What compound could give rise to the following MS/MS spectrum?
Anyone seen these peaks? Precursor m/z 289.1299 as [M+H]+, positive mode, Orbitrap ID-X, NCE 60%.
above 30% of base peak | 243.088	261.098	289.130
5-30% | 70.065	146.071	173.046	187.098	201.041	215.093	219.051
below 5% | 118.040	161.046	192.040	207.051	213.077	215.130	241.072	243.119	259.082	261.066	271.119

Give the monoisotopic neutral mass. 288.1222. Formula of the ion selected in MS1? C14H17N4O3+. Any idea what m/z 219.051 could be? C9H7N4O3+. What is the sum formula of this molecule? C14H16N4O3. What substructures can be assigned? carboxylic acid; aniline nitrogen; pyridine; pyrrolidine; pyrimidine. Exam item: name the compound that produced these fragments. piromidic acid. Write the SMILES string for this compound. CCn1cc(C(=O)O)c(=O)c2cnc(N3CCCC3)nc21.
